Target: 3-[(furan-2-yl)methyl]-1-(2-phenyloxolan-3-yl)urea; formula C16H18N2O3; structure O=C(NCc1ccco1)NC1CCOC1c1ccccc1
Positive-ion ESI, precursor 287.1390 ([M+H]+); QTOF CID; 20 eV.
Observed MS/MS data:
strong (>30%): 164.108 [C10H14NO+]
medium (5-30%): 287.140 [C16H19N2O3+] 147.081 [C10H11O+] 146.097 [C10H12N+] 81.034 [C5H5O+] 134.097 [C9H12N+]
weak (<5%): 129.071 [C10H9+]
Collision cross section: 165.9
